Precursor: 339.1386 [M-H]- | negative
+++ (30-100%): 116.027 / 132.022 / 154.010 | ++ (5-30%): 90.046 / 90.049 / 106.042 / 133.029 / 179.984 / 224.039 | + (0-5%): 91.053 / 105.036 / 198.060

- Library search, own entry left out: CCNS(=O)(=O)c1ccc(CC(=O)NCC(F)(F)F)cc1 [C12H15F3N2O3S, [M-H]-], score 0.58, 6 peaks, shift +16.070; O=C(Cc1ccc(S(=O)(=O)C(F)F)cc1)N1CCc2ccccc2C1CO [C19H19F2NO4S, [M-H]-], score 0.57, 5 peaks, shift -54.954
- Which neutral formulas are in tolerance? C16H24N2O4S (+0.6 ppm), C12H24N2O9 (-6.8 ppm), C11H22ClFN6O3 (+9.6 ppm); 57 CHNOPSFCl formulas within 10 ppm
- Which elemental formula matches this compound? C16H24N2O4S
- Structure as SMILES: COCC1CCC1NC(=O)Cc1ccc(S(=O)(=O)N(C)C)cc1
- Which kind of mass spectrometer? Bruker timsTOF Pro 2
- Energy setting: 60 eV
- CCS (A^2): 188.7
